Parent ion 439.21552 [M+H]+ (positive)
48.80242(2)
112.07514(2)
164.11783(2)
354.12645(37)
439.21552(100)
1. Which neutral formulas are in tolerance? C16H34N6O4S2 (-0.1 ppm), C22H32FN2O4P (-0.3 ppm), C24H30N4O2S (-1.6 ppm), C17H32F5N2O3P (+2.7 ppm), C24H27F5N2 (-2.7 ppm); 75 CHNOPSFCl formulas within 5 ppm
2. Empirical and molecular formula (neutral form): C24H30N4O2S
3. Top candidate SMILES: O=C(c1cc2c(s1)CCC(C(=O)N1CCN(c3ccccn3)CC1)C2)N1CCCCC1
4. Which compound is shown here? 1-[2-(PIPERIDINE-1-CARBONYL)-4,5,6,7-TETRAHYDRO-1-BENZOTHIOPHENE-5-CARBONYL]-4-(PYRIDIN-2-YL)PIPERAZINE
5. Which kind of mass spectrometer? Orbitrap ID-X
6. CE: NCE 20%
